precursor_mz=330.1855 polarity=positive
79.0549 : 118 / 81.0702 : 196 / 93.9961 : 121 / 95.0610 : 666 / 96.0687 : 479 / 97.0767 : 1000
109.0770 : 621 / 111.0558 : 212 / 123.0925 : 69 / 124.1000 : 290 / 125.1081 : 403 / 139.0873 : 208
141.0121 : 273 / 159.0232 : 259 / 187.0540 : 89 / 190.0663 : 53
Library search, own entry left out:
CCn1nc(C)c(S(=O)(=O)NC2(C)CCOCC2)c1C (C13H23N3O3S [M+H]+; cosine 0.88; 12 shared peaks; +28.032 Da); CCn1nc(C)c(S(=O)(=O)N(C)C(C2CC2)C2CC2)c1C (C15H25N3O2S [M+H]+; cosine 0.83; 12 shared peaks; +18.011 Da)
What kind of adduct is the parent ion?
[M+H]+
Possible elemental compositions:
C15H27N3O3S (+2.8 ppm), C13H29FNO5P (+4.5 ppm), C18H23F4N (+4.7 ppm); 31 CHNOPSFCl formulas within 10 ppm
Best-fit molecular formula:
C15H27N3O3S
Elucidated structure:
CCn1nc(C)c(S(=O)(=O)N(C)C2CCC(OC)CC2)c1C
Putative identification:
1-ethyl-N-(4-methoxycyclohexyl)-N,3,5-trimethyl-1H-pyrazole-4-sulfonamide
MS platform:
Bruker timsTOF Pro 2
Which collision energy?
60 eV
Collision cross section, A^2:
180.4
